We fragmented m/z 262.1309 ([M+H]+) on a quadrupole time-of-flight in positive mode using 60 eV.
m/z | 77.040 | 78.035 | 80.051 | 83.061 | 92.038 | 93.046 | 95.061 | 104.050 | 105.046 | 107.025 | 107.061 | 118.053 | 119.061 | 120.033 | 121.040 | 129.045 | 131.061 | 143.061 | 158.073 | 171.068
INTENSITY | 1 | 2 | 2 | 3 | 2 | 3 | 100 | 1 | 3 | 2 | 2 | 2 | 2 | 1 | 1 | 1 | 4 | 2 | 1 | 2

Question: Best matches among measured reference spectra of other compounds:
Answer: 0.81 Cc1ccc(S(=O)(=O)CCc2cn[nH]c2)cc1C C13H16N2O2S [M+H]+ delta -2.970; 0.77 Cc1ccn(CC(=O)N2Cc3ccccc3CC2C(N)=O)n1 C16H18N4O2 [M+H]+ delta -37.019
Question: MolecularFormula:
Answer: C12H15N5O2
Question: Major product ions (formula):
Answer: 95.061 C5H7N2+; 93.046 C5H5N2+
Question: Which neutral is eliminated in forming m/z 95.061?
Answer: C7H9N3O2
Question: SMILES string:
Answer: COc1ncc(NCc2ccnn2C)cc1C(N)=O
Question: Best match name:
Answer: 2-methoxy-5-{[(1-methyl-1H-pyrazol-5-yl)methyl]amino}pyridine-3-carboxamide
